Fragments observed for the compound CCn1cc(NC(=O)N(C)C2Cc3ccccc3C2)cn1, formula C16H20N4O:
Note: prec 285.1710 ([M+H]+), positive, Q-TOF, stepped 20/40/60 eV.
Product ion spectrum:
Ion m/z,intensity
82.040,0.037
91.054,0.048
110.035,0.404
115.055,0.083
117.070,0.220
138.067,1.000
148.113,0.201
285.171,0.199
CCS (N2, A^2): 169.3
